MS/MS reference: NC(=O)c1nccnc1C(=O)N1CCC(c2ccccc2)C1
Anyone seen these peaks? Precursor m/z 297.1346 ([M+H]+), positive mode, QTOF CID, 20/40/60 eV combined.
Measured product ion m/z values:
79.0293:14% <C4H3N2+>
91.0548:63% <C7H7+>
115.0548:6% <C9H7+>
116.0624:12% <C9H8+>
129.0697:8% <C10H9+>
131.0861:52% <C10H11+>
162.0301:18% <C7H4N3O2+>
280.1088:100% <C16H14N3O2+>
